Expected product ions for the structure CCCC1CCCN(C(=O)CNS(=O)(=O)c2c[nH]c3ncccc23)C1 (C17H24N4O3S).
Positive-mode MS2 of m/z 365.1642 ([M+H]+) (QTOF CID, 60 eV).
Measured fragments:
133.0404,100  128.1441,47 [C8H18N+]  119.0612,40 [C7H7N2+]  117.0457,32 [C7H5N2+]  118.0533,24 [C7H6N2+]  78.0346,7 [C5H4N+]  90.0348,6 [C6H4N+]  126.1288,6 [C8H16N+]
